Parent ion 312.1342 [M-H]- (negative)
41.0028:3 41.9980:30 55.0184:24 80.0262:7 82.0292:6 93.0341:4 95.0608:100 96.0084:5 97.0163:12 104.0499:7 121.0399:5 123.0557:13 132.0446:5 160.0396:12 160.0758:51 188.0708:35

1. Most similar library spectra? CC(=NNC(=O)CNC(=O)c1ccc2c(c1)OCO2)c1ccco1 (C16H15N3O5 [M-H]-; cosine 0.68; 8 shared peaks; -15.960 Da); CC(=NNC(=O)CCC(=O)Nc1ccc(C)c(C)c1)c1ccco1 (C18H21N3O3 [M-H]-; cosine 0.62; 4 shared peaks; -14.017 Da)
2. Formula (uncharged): C17H19N3O3
3. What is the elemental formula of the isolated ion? C17H18N3O3-
4. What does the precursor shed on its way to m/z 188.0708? C6H8N2O
5. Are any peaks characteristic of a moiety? 41.9980 = cyanate
6. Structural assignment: CC(=NNC(=O)CCC(=O)NCc1ccccc1)c1ccco1
7. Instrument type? Orbitrap ID-X
8. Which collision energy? NCE 60
